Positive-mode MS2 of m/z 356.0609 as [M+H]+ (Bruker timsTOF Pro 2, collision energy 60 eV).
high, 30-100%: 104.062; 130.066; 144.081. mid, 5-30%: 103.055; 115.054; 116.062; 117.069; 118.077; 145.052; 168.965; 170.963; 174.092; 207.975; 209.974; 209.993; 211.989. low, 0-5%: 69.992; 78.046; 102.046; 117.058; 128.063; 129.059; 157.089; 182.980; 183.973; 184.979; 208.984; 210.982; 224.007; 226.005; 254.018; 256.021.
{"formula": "C14H18BrN3O3", "smiles": "C1COC(c2ccc(Br)cc2)CN1CCC(=O)NC(N)=O"}
